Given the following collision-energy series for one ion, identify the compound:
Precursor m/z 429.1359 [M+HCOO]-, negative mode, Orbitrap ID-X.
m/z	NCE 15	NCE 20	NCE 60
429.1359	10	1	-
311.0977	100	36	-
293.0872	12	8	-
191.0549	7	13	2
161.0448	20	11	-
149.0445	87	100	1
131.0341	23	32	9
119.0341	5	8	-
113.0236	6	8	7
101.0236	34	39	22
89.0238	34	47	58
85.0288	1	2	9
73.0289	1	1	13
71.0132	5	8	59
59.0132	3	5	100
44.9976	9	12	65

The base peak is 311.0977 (C11H19O10-) when the collision energy is low and 59.0132 (C2H3O2-) when it is high.
- Identify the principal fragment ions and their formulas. 311.0977 C11H19O10-, 293.0872 C11H17O9-, 191.0549 C7H11O6-, 161.0448 C6H9O5-, 149.0445 C5H9O5-, 131.0341 C5H7O4-, 101.0236 C4H5O3-, 89.0238 C3H5O3-
- Identify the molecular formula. C13H24N2O11
- Name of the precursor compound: Macrozamin
- Which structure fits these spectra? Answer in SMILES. C[N+]([O-])=NCOC1OC(COC2OCC(O)C(O)C2O)C(O)C(O)C1O
